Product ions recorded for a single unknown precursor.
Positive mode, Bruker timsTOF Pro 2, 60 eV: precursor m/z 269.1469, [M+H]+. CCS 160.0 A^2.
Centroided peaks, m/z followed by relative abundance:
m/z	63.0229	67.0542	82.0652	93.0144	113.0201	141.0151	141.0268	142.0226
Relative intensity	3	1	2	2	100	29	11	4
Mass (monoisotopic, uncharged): 268.1387. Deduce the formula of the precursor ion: C14H19F2N2O+. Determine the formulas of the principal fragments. 142.0226 C7H4F2O+; 141.0151 C7H3F2O+; 113.0201 C6H3F2+. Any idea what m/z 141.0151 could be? C7H3F2O+. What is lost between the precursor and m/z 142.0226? C7H15N2. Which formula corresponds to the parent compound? C14H18F2N2O. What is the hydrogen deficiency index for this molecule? 6. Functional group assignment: amide, tertiary amine, benzene ring, aryl fluoride. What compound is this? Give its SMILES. CN(C)C1CC(CNC(=O)c2ccc(F)c(F)c2)C1. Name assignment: 3,4-difluoro-N-{[(1s,3s)-3-(dimethylamino)cyclobutyl]methyl}benzamide.
